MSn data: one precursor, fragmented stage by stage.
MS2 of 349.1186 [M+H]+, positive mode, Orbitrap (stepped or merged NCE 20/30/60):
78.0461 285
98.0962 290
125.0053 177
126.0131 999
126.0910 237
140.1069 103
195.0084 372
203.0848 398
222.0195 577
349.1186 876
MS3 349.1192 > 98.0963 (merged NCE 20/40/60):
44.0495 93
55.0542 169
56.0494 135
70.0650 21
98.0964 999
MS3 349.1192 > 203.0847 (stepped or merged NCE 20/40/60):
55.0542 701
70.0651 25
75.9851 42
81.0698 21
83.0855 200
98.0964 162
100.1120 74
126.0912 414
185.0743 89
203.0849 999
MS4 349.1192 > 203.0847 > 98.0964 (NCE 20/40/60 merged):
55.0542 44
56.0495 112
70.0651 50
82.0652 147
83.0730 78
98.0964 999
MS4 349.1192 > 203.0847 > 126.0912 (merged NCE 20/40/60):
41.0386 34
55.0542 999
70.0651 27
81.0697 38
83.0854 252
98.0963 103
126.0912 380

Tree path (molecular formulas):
C15H20F3N2O2S+ -(C9H8F3NO2S)-> C6H12N+
C15H20F3N2O2S+ -(C7H5F3)-> C8H15N2O2S+ -(C2H3NO2S)-> C6H12N+
C15H20F3N2O2S+ -(C7H5F3)-> C8H15N2O2S+ -(CH3NOS)-> C7H12NO+
Formula	C15H19F3N2O2S
Smiles	O=C(CN=S(=O)(c1ccccc1)C(F)(F)F)N1CCCCCC1
